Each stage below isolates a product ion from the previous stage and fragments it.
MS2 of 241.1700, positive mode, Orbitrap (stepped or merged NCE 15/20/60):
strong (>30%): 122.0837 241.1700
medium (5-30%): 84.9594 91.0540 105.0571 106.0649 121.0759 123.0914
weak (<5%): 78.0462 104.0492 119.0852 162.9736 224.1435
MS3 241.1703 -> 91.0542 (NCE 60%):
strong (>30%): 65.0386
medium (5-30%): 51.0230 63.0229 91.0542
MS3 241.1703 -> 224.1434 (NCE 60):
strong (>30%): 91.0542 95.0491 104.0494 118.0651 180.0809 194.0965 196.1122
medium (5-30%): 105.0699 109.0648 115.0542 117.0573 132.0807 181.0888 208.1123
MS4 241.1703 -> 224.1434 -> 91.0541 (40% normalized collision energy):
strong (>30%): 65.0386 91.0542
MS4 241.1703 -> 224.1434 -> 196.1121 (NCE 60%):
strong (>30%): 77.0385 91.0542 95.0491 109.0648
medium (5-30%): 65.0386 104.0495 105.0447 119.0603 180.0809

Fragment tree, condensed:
C16H21N2+ -(C9H14N2)-> C7H7+
C16H21N2+ -(H3N)-> C16H18N+ -(C9H11N)-> C7H7+
C16H21N2+ -(H3N)-> C16H18N+ -(C2H4)-> C14H14N+
ADDUCT	[M+H]+
FORMULA	C16H20N2
NAME	JSH-23
SMILES	Cc1ccc(NCCCc2ccccc2)c(N)c1
